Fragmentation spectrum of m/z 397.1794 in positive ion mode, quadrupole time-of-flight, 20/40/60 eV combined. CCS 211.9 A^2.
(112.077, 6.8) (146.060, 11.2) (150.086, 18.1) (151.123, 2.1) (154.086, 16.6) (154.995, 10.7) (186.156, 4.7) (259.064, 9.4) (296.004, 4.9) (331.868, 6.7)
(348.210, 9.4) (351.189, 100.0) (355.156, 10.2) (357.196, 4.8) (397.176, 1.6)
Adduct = [M+H]+
Candidate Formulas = C19H28N2O5S (+0.6 ppm), C22H25ClN4O (+1.1 ppm), C15H29F5N2S2 (+7.3 ppm), C22H24N2O5 (+9.1 ppm); 111 CHNOPSFCl formulas within 10 ppm
Formula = C19H28N2O5S
Groups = carboxylic acid, amide, sulfonamide, benzene ring, pyrrolidine
Smiles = CCN(CC)S(=O)(=O)c1ccc(CCC(=O)N2CCC(C)(C(=O)O)C2)cc1
